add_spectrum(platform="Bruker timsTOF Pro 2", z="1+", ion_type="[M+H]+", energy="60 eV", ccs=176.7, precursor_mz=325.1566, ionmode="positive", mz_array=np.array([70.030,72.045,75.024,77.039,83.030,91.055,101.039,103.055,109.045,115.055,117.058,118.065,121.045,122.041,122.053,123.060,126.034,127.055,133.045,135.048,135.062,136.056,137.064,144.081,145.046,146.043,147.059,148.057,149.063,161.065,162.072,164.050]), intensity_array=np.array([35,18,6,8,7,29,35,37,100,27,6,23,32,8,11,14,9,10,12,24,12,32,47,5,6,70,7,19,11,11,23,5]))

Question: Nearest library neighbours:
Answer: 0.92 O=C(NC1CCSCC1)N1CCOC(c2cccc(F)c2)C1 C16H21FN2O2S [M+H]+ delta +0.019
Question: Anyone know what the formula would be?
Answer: C16H21FN2O4
Question: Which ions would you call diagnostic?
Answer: 109.045 = fluorobenzyl
Question: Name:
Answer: rac-2-(4-fluorophenyl)-N-[(3R,4R)-4-methoxyoxolan-3-yl]morpholine-4-carboxamide
Question: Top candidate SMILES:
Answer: COC1COCC1NC(=O)N1CCOC(c2ccc(F)cc2)C1
